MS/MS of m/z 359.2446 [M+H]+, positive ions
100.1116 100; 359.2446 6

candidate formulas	C20H30N4O2 (+1.2 ppm), C10H28F2N10O2 (+2.4 ppm), C20H38OS2 (+2.6 ppm); 15 CHNOPSFCl formulas within 5 ppm
formula	C20H30N4O2
fragments	100.1116 C6H14N+
rdbe	8
class	Phenylpropanoids and polyketides / Cinnamic acids and derivatives
smiles	N(CC)(CC)CCn1c(CCCC)nc2cc(C=CC(=O)NO)ccc21
name	Pracinostat
instrument	Orbitrap ID-X
collision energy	NCE 20%
